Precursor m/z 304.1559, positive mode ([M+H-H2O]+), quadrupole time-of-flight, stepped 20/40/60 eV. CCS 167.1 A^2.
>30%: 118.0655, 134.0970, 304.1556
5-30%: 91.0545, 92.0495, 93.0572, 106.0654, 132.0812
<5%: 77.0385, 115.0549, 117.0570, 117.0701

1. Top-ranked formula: C18H19N5O
2. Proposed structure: CC(CNc1ccccc1)NC(=O)c1cc(-n2cccn2)ccn1
